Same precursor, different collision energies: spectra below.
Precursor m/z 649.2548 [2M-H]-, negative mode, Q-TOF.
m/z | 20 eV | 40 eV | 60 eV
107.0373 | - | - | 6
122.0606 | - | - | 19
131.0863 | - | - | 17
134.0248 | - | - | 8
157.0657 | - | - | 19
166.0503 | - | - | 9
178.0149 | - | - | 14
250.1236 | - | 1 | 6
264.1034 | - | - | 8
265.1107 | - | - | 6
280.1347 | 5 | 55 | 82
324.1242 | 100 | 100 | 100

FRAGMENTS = 324.1242 C19H18NO4-; 280.1347 C18H18NO2-; 178.0149 C8H4NO4-; 157.0657 C11H9O-; 131.0863 C10H11-; 122.0606 C7H8NO-
FORMULA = C19H19NO4
SMILES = COc1cc(NC(=O)C2CC2c2cccc(C)c2)ccc1C(=O)O
